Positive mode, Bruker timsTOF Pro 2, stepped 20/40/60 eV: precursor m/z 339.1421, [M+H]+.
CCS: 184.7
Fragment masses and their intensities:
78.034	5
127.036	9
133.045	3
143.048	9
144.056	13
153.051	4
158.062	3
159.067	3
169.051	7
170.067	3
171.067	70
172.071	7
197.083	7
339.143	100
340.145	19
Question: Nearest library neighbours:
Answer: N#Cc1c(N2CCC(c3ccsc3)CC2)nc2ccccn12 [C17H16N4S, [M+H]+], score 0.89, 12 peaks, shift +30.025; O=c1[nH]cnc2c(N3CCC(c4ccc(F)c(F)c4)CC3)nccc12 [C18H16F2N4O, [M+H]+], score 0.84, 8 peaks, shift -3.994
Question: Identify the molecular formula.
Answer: C19H16F2N4
Question: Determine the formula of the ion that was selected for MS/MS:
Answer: C19H17F2N4+
Question: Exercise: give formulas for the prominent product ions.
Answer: 171.067 C9H7N4+; 144.056 C8H6N3+; 143.048 C8H5N3+
Question: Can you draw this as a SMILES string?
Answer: N#Cc1c(N2CCC(c3ccc(F)c(F)c3)CC2)nc2ccccn12
